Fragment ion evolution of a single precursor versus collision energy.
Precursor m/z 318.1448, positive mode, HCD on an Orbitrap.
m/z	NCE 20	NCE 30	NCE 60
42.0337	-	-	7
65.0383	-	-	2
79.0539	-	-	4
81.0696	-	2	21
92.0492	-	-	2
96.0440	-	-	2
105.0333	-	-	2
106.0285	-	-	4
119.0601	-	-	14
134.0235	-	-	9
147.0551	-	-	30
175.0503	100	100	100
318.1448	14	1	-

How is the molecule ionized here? [M+H]+
Product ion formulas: 175.0503 C9H7N2O2+, 147.0551 C8H7N2O+, 119.0601 C7H7N2+, 81.0696 C6H9+
Identify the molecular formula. C16H19N3O4
Structure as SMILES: Cn1cc(C(=O)NC2CCC(C(=O)O)CC2)c(-c2ccco2)n1
Identify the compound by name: 4-[3-(furan-2-yl)-1-methyl-1H-pyrazole-4-amido]cyclohexane-1-carboxylic acid
